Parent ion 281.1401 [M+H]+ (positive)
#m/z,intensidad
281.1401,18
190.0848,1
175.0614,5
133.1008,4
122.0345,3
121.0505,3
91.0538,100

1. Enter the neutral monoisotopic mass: 280.1324
2. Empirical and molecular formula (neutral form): C16H16N4O
3. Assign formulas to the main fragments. 175.0614 C8H7N4O+; 133.1008 C10H13+; 121.0505 C5H5N4+; 91.0538 C7H7+
4. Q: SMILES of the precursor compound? CCC(Cc1ccccc1)c1nc(-c2ncccn2)no1
5. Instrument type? Orbitrap ID-X
6. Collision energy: NCE 30%
